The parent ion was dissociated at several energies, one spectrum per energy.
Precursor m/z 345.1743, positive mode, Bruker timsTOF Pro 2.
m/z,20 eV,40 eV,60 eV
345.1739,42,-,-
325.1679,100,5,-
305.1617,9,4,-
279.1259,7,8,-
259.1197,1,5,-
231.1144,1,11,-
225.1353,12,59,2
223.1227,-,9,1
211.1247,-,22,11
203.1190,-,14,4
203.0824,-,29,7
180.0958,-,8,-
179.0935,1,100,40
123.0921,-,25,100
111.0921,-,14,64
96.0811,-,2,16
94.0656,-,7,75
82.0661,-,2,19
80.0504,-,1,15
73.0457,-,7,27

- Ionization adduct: [M+H]+
- Identify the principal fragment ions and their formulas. 325.1679 C15H22FN4O3+, 96.0811 C6H10N+, 94.0656 C6H8N+, 82.0661 C5H8N+, 73.0457 C4H6F+
- What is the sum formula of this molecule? C15H22F2N4O3
- Best-matching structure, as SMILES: CCOC(=O)c1nc(C2CCN(C(=O)CCC(C)(F)F)CC2)n[nH]1
